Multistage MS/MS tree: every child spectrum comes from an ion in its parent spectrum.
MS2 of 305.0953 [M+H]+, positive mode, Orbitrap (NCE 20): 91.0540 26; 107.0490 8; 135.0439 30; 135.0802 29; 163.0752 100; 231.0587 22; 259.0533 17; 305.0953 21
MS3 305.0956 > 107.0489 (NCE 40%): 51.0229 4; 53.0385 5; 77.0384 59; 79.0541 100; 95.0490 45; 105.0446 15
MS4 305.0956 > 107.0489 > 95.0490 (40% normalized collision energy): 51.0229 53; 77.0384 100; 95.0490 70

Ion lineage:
C15H17N2O3S+ -(C8H10N2O2S)-> C7H7O+ -(C)-> C6H7O+
- Which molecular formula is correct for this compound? C15H16N2O3S
- Give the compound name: ETHYL 2-[(4-HYDROXY-6-METHYLPYRIMIDIN-2-YL)SULFANYL]-2-PHENYLACETATE
- Assigned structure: CCOC(=O)C(Sc1nc(=O)cc(C)[nH]1)c1ccccc1
